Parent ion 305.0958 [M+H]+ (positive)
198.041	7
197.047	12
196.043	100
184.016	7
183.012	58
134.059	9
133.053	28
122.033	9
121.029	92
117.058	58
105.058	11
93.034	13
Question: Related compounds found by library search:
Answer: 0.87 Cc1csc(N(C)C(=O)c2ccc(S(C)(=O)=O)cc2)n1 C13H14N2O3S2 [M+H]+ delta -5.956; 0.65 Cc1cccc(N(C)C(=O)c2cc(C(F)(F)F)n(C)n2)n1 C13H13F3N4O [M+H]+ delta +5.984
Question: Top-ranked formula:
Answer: C15H16N2O3S
Question: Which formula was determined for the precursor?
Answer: C15H17N2O3S+
Question: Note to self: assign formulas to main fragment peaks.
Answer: 196.043 C9H10NO2S+, 183.012 C8H7O3S+, 133.053 C8H7NO+, 117.058 C8H7N+, 105.058 C7H7N+
Question: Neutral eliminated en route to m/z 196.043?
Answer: C6H7NO
Question: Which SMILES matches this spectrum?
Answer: Cc1cccc(N(C)C(=O)c2ccc(S(C)(=O)=O)cc2)n1
Question: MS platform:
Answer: Bruker timsTOF Pro 2
Question: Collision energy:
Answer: 40 eV
Question: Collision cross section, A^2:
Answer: 174.6
